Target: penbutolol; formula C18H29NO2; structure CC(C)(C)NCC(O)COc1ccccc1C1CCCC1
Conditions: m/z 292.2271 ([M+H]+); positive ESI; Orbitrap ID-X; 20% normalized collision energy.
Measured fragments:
ms2 <- data.frame(mz = c(292.2274, 236.1647, 201.1275, 168.1022, 133.0648, 74.0600, 57.0700),
  intensity = c(37, 100, 8, 7, 5, 10, 3),
  label = c("C18H30NO2+", "C14H22NO2+", "C14H17O+", "C9H14NO2+", "C9H9O+", "C3H8NO+", "C4H9+"))
